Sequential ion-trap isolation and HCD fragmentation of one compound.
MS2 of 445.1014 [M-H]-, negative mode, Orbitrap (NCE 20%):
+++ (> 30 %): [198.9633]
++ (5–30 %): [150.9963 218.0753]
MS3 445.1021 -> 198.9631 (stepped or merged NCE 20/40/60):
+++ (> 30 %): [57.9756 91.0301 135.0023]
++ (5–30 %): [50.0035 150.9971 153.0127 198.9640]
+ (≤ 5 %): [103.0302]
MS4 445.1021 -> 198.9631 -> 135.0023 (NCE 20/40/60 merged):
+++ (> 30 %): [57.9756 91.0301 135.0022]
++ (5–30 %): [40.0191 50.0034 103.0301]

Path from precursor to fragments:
C20H21N4O4S2- -(C14H18N2O2)-> C6H3N2O2S2- -(O2S)-> C6H3N2S-
Question: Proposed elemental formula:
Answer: C20H22N4O4S2
Question: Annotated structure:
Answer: COc1cccc(CNC(=O)C2CCCN(S(=O)(=O)c3cccc4nsnc34)C2)c1
Question: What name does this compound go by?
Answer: 1-(2,1,3-benzothiadiazol-4-ylsulfonyl)-N-(3-methoxybenzyl)-3-piperidinecarboxamide
